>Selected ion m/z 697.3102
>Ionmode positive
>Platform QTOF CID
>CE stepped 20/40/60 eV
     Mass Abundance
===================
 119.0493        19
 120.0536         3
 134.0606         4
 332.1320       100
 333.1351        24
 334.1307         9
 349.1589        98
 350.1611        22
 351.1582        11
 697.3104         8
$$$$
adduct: [2M+H]+
formula: C18H24N2O3S
smiles: CC1(C)C2CCC13CS(=O)(=O)N(Cc1cccc(C(N)=O)c1)C3C2
